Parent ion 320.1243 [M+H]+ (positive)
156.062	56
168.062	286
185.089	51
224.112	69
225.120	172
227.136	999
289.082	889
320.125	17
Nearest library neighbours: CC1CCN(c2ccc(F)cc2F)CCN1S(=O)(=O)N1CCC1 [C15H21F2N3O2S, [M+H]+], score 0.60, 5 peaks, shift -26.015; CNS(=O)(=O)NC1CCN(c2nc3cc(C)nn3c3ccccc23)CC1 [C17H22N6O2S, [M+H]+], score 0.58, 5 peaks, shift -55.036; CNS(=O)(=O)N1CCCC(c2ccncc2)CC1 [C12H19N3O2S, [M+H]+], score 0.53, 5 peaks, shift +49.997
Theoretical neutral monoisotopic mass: 319.1166
Formula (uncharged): C13H19F2N3O2S
Name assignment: 4-(2,4-difluorophenyl)-N,7-dimethyl-1,4-diazepane-1-sulfonamide
Please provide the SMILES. CNS(=O)(=O)N1CCN(c2ccc(F)cc2F)CCC1C
Instrument: Bruker timsTOF Pro 2
Collision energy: 20 eV
Collision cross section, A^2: 162.5
